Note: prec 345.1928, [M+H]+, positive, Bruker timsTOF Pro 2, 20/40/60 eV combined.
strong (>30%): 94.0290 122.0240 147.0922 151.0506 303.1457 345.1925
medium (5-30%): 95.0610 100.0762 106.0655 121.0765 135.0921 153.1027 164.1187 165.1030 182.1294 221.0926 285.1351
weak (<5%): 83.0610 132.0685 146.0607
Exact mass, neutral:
344.1848
Annotated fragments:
303.1457 C15H19N4O3+; 151.0506 C7H7N2O2+; 147.0922 C9H11N2+; 122.0240 C6H4NO2+; 94.0290 C5H4NO+
Which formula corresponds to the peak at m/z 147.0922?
C9H11N2+
List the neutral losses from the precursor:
C3H6 (propene) to 303.1457
Elemental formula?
C18H24N4O3
Predicted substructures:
amide, alcohol, pyridine, pyrrolidine, pyrazole
SMILES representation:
CC(C)Oc1cccnc1C(=O)N1CC(CO)C(c2cnn(C)c2)C1
Give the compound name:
[(3S,4R)-4-(1-methyl-1H-pyrazol-4-yl)-1-[3-(propan-2-yloxy)pyridine-2-carbonyl]pyrrolidin-3-yl]methanol
